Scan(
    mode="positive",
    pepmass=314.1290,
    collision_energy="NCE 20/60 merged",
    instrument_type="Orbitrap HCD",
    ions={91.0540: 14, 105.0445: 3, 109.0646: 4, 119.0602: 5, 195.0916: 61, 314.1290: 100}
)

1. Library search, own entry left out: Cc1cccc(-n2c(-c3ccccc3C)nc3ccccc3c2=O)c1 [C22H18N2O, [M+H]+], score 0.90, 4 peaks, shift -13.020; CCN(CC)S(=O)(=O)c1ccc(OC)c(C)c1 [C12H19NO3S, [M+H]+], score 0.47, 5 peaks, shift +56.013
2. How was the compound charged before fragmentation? [M+H]+
3. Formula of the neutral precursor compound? C20H15N3O
4. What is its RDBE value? 15
5. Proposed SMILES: Cc1ccc(-n2c(-c3cccnc3)nc3ccccc3c2=O)cc1
